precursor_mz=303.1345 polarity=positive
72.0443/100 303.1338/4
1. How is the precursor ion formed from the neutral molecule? [M+H]+
2. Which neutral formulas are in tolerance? C16H18N2O4 (+1.9 ppm), C9H15F5N6 (-2.0 ppm), C8H22N4O6S (+4.0 ppm), C14H23FN2S2 (-4.8 ppm), C13H22N2O4S (-9.3 ppm); 41 CHNOPSFCl formulas within 10 ppm
3. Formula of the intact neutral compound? C16H18N2O4
4. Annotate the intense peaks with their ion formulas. 72.0443 C3H6NO+
5. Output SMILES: CN(C)C(=O)Oc1ccc2ccc(OC(=O)N(C)C)cc2c1
6. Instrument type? Bruker timsTOF Pro 2
7. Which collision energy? 20/40/60 eV combined
8. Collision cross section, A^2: 177.9
